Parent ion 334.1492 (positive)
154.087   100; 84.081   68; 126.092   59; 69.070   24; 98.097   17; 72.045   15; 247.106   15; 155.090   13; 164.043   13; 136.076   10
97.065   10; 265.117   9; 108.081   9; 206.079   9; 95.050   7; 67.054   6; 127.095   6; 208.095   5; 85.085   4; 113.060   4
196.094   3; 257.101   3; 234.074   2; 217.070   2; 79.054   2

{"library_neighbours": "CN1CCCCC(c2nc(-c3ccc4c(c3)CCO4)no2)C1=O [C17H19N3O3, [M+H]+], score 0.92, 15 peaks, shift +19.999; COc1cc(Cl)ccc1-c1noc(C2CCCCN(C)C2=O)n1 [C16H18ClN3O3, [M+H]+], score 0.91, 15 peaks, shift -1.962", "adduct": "[M+H]+", "formula": "C13H18F3N5O2", "smiles": "c1ncn(C(CNC(=O)C2CCCCN(C)C2=O)C(F)(F)F)n1", "instrument": "Bruker timsTOF Pro 2", "collision_energy": "40 eV", "ccs": "168.8"}
